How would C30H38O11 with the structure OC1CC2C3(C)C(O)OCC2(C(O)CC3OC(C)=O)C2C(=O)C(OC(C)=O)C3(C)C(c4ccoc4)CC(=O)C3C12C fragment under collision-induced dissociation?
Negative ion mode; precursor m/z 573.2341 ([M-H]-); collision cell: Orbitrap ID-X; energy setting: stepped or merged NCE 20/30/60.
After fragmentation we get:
strong (above 30% of base peak): 59.0132 [C2H3O2-] | medium (5-30%): 513.2125 [C28H33O9-] | weak (below 5%): 249.1490 [C15H21O3-]
